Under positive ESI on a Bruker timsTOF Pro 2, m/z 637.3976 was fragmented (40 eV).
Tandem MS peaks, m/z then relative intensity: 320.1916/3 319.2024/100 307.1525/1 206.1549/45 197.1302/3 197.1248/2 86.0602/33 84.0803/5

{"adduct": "[2M+H]+", "neutral_mass": "318.1943", "precursor_ion": "C36H53N4O6+", "fragments": "319.2024 C18H27N2O3+, 206.1549 C13H20NO+, 86.0602 C4H8NO+, 84.0803 C5H10N+", "formula": "C18H26N2O3", "groups": "amide, secondary amine, benzene ring, piperidine, morpholine", "name": "3-[4-(2,6-dimethylphenoxy)piperidine-1-carbonyl]morpholine", "smiles": "O=C(C1COCCN1)N1CCC(Oc2c(C)cccc2C)CC1"}
